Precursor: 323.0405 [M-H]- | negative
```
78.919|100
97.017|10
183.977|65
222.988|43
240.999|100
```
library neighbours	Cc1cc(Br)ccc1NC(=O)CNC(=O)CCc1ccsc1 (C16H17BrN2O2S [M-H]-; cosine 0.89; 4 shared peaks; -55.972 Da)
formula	C14H17BrN2O2
precursor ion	C14H16BrN2O2-
fragments	240.999 C9H10BrN2O-; 222.988 C9H8BrN2-; 183.977 C7H7BrN-; 97.017 C4H3NO2-; 78.919 Br-
diagnostic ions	78.919 = bromide
smiles	C=CCCC(=O)NCC(=O)Nc1ccc(Br)cc1C
name	N-{[(4-bromo-2-methylphenyl)carbamoyl]methyl}pent-4-enamide
instrument	Bruker timsTOF Pro 2
collision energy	40 eV
ccs	172.8
